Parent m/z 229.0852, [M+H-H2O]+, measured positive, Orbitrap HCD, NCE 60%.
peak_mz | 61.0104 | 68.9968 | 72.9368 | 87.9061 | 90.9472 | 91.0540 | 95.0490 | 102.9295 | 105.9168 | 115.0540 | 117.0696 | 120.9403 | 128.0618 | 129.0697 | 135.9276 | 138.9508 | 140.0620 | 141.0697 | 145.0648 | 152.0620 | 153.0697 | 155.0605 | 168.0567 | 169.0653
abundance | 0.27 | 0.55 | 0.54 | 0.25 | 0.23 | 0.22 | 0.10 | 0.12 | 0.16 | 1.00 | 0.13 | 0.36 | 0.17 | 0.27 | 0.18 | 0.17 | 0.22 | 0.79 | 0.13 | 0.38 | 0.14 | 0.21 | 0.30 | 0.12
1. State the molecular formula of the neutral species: C14H14O4
2. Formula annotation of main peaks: 141.0697 C11H9+; 115.0540 C9H7+; 68.9968 C3HO2+
3. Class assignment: Kavalactones
4. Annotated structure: COC1=CC(=O)OC(C=Cc2ccccc2)C1O
